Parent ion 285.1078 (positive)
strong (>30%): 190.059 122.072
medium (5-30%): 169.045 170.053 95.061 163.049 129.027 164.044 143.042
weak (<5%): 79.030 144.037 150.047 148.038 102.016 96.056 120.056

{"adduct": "[M+H]+", "formula": "C11H11F3N6", "smiles": "C(CNc1cnccn1)Nc1nccc(C(F)(F)F)n1", "instrument": "Bruker timsTOF Pro 2", "collision_energy": "40 eV", "ccs": "154.8"}
